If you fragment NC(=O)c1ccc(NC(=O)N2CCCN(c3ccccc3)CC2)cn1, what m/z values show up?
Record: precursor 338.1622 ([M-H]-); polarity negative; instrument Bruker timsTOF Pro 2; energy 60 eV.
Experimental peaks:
BEGIN PEAKS
(136.051 : 514) [C6H6N3O-]
(119.025 : 291) [C6H3N2O-]
(118.066 : 369) [C8H8N-]
(117.045 : 28)
(116.049 : 131) [C8H6N-]
(106.066 : 21) [C7H8N-]
(93.046 : 226) [C5H5N2-]
(92.051 : 999) [C6H6N-]
(91.030 : 29) [C5H3N2-]
(70.069 : 72)
(68.050 : 36) [C4H6N-]
END PEAKS
